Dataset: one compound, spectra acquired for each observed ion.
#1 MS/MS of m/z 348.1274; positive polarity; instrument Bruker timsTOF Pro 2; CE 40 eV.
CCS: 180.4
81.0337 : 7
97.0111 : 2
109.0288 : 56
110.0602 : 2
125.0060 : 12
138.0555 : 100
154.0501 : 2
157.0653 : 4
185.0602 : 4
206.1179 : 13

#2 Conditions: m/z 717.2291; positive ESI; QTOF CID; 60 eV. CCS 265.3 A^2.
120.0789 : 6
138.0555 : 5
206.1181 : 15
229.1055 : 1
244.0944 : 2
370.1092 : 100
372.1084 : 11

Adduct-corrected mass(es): 347.1201 from 348.1274 as [M+H]+; 347.1199 from 717.2291 as [2M+Na]+.
Formula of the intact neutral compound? C18H21NO4S. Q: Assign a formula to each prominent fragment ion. from the [M+H]+ precursor, 206.1179 C12H16NO2+; 138.0555 C7H8NO2+; 125.0060 C6H5OS+; 109.0288 C6H5O2+; 81.0337 C5H5O+. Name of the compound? 3-[(benzenesulfonyl)methyl]-N-cyclopentyl-N-methylfuran-2-carboxamide. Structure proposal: C1CCC(N(C)C(=O)c2occc2CS(=O)(=O)c2ccccc2)C1.
